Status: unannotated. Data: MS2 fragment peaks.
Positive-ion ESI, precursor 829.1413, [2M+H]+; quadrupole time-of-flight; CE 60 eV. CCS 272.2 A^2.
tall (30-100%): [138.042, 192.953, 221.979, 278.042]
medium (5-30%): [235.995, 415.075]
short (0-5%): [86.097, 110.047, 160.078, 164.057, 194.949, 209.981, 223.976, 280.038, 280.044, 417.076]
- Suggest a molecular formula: C15H16ClFN6O3S
- Elucidated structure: c1(F)ccc(S(=O)(=O)NC(CC(C)C)c2nc(-c3nnc[nH]3)no2)cc1Cl
